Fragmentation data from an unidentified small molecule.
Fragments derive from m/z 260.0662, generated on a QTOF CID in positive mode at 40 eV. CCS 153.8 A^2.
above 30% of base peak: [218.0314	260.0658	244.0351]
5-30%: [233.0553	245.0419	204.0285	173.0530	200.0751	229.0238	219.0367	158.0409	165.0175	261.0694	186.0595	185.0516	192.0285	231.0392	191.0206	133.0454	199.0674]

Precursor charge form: [M+H]+. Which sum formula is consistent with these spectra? C13H10FN3S. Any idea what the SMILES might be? CNc1ncnc2scc(-c3ccc(F)cc3)c12.
